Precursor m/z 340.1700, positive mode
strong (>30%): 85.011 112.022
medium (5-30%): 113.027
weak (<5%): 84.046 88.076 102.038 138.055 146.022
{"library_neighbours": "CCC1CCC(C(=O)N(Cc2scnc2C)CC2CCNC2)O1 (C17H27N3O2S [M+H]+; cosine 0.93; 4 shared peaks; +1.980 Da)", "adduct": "[M+H]+", "candidate_formulas": "C16H25N3O3S (+3.1 ppm), C14H22FN7S (-4.2 ppm), C9H19F6N7 (+6.2 ppm), C18H26ClNO3 (+7.7 ppm); 40 CHNOPSFCl formulas within 10 ppm", "formula": "C16H25N3O3S", "smiles": "CCCN1CC(C(=O)N(CCOC)Cc2scnc2C)CC1=O", "instrument": "Bruker timsTOF Pro 2", "collision_energy": "60 eV", "ccs": "178.5"}
